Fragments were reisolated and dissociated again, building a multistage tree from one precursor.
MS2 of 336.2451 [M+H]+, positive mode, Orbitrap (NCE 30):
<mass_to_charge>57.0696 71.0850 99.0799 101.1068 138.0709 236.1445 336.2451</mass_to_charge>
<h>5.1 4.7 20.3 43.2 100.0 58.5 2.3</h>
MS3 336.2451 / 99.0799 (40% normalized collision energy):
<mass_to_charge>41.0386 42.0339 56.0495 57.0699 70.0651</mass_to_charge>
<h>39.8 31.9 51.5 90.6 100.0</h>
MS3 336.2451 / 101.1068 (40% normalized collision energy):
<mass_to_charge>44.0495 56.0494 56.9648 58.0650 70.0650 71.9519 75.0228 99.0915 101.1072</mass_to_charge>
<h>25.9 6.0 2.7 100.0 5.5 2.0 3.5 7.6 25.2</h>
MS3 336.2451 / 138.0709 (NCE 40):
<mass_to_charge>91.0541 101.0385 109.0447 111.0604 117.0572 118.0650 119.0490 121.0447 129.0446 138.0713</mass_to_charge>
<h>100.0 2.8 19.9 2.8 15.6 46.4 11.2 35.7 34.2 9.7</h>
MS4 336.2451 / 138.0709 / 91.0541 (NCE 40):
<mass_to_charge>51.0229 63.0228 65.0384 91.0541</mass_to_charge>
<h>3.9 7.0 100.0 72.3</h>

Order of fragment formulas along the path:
C19H31FN3O+, minus C13H20FN3 gives C6H11O+
C19H31FN3O+, minus C14H18FNO gives C5H13N2+
C19H31FN3O+, minus C11H22N2O gives C8H9FN+, minus CH2FN gives C7H7+
1. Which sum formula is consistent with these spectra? C19H30FN3O
2. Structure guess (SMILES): CN1CCN(C(CNC(=O)CC(C)(C)C)c2ccc(F)cc2)CC1
